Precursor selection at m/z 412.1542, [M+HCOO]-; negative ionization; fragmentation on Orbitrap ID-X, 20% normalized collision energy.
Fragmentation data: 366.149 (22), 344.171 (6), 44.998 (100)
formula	C17H25N3O4S
groups	methoxy, sulfonamide, urea, benzene ring, piperidine
smiles	COc1ccc(S(=O)(=O)N2CC(NC(=O)N3CCC(C)CC3)C2)cc1
